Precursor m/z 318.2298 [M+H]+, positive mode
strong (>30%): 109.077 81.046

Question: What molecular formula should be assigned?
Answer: C17H27N5O
Question: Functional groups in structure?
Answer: alcohol, tertiary amine, pyrrolidine, pyrazole
Question: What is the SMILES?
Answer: CCn1nccc1CN1CC(CO)C(c2cnn(C(C)C)c2)C1
Question: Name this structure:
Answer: [(3S,4R)-1-[(1-ethyl-1H-pyrazol-5-yl)methyl]-4-[1-(propan-2-yl)-1H-pyrazol-4-yl]pyrrolidin-3-yl]methanol
Question: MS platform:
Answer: Bruker timsTOF Pro 2
Question: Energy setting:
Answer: 60 eV
Question: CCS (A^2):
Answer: 184.2
